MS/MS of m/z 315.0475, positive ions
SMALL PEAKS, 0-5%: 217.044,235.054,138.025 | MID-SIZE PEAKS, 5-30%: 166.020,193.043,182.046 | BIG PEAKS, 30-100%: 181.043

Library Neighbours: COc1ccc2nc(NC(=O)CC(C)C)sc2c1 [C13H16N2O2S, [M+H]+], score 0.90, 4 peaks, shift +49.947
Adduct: [M+H]+
Formula: C12H14N2O4S2
Smiles: COc1ccc2nc(NC(=O)CCS(C)(=O)=O)sc2c1
Name: 3-methanesulfonyl-N-(6-methoxy-1,3-benzothiazol-2-yl)propanamide
Instrument: Bruker timsTOF Pro 2
Collision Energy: 40 eV
Ccs: 166.2
